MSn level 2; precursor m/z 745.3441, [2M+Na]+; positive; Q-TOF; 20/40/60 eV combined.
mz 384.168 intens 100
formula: C22H23N3O2
fragments: 384.168 C22H23N3NaO2+
